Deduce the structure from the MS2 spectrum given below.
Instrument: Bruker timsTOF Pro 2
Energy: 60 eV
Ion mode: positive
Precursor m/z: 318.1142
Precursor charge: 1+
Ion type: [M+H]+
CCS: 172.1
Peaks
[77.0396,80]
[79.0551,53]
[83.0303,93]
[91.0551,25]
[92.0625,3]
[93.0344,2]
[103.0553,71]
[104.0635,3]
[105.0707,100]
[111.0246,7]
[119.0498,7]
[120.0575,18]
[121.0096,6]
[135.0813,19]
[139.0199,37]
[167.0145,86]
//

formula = C17H16FNO4
smiles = COc1ccccc1CCNC(=O)c1ccc(C(=O)O)cc1F
